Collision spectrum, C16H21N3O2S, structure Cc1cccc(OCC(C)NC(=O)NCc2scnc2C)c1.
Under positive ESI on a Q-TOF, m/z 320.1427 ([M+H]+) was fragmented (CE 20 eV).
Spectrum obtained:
# High, >30%
100.0219 166.1233 212.0859 320.1430
# Mid, 5-30%
101.0712 112.0219 149.0966 155.0280
# Low, <5%
214.0837
CCS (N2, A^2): 171.2
